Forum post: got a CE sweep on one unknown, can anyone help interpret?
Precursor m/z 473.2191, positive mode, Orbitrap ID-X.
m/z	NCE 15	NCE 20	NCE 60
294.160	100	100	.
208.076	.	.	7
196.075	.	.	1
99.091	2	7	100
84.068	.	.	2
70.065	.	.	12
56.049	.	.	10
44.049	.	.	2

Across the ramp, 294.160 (C18H20N3O+) is the base peak at the low end and 99.091 (C5H11N2+) at the high end.
Q: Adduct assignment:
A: [M+H]+
Q: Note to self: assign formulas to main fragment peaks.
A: 294.160 C18H20N3O+, 99.091 C5H11N2+, 70.065 C4H8N+
Q: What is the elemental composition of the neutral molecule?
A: C27H28N4O4
Q: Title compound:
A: N-(2,4-dimethoxyphenyl)-4-[(5-phenyl-1,3-benzoxazol-2-yl)methyl]piperazine-1-carboxamide
Q: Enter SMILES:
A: COc1ccc(NC(=O)N2CCN(Cc3nc4cc(-c5ccccc5)ccc4o3)CC2)c(OC)c1
